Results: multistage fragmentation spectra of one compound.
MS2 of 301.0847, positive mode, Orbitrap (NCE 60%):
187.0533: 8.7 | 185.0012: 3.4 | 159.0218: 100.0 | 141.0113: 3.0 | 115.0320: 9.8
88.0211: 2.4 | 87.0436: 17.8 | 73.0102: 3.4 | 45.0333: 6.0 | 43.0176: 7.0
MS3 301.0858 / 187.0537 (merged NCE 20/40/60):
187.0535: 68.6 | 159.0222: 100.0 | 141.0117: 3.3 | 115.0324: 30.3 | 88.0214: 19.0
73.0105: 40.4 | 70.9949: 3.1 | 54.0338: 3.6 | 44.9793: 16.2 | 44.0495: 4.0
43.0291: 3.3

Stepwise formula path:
C12H17N2O5S+, minus C5H6O3 gives C7H11N2O2S+
Q: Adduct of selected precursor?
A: [M+H]+
Q: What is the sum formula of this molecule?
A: C12H16N2O5S
Q: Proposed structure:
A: CCOC(=O)c1sc(NC(=O)CCCC(=O)O)nc1C
